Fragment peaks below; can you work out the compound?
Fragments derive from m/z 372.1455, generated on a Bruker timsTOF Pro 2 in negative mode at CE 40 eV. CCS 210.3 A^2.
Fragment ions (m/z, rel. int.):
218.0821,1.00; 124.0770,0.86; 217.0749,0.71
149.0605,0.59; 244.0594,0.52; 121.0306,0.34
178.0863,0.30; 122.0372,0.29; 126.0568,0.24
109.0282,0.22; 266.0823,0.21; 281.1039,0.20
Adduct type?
[M-H]-
Molecular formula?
C20H23NO6
Please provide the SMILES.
CCOc1cccc2c1OCC(C(=O)N(C)Cc1cc(C(=O)O)c(C)o1)C2
